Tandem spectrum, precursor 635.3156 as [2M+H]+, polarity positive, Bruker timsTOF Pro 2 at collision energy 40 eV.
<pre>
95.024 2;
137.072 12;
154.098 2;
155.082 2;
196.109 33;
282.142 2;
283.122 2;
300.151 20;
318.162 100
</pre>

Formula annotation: C17H20FN3O2
Note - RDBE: 9
Functional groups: amide, alcohol, benzene ring, pyrrolidine, imidazole, aryl fluoride
Compound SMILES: CC(C)n1cnc(C(=O)N2CC(O)CC2c2cccc(F)c2)c1
